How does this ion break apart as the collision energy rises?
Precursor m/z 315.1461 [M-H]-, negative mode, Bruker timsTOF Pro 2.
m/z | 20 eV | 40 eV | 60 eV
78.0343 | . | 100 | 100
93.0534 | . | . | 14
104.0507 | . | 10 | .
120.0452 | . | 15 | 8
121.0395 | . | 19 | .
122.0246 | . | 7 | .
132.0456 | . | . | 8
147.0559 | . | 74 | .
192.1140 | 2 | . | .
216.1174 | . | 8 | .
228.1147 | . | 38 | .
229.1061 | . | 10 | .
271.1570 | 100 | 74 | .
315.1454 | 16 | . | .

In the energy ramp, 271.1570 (C15H19N4O-) starts as the base peak and 78.0343 (C5H4N-) ends as it.
1. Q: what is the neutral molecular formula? C16H20N4O3
2. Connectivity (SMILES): Cc1nn(C)c(C)c1CC(C)NC(=O)c1cccc(C(=O)O)n1
